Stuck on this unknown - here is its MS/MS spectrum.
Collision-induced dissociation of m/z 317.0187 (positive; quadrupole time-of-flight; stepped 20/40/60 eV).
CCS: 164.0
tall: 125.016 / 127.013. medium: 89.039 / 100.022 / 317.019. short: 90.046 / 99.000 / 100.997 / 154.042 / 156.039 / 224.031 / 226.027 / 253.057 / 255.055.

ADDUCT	[M+H]+
FORMULA	C12H13ClN2O2S2
SMILES	O=S(=O)(Cc1ccccc1Cl)NCCc1nccs1
